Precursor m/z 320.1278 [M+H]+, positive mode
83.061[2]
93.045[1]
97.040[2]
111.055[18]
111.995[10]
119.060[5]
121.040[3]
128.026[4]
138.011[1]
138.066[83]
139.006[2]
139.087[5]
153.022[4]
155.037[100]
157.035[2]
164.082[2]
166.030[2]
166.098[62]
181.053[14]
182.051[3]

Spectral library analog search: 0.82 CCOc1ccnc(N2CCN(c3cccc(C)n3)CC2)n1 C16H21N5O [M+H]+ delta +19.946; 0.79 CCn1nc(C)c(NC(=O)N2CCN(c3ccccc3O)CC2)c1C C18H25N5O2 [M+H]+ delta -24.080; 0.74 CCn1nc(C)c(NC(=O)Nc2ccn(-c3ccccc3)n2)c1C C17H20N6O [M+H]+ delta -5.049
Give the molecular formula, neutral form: C15H18ClN5O
Ion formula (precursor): C15H19ClN5O+
Candidate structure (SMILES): CCn1ccnc(N2CCN(c3ccc(Cl)cn3)CC2)c1=O
MS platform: Bruker timsTOF Pro 2
Which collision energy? 40 eV
Collision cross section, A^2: 167.8
